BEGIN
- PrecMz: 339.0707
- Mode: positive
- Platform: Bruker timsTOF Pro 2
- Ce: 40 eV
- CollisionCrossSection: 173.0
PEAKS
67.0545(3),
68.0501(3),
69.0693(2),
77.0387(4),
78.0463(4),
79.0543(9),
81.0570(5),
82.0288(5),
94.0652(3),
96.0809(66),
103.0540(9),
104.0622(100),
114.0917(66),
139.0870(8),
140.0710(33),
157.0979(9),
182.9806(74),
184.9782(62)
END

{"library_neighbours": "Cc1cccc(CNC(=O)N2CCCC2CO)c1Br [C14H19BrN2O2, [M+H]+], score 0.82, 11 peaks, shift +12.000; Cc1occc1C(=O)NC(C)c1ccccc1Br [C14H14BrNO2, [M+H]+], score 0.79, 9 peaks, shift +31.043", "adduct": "[M+H]+", "formula": "C15H19BrN2O2", "fragments": "182.9806 C8H8Br+; 140.0710 C7H10NO2+; 114.0917 C6H12NO+; 104.0622 C8H8+; 96.0809 C6H10N+", "smiles": "CC(NC(=O)N1CC2CCC(C1)O2)c1ccc(Br)cc1"}
